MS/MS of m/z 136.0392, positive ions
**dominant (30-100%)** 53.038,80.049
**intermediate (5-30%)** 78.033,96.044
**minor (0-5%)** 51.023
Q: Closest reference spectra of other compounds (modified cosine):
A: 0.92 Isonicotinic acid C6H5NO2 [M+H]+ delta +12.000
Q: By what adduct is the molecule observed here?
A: [M+H-H2O]+
Q: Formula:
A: C7H7NO3
Q: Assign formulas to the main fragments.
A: 96.044 C5H6NO+, 80.049 C5H6N+, 78.033 C5H4N+
Q: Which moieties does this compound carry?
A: carboxylic acid; pyridine
Q: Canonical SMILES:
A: c1ccn(CC(=O)O)c(=O)c1
Q: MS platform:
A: Orbitrap ID-X
Q: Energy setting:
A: 60% (normalized)
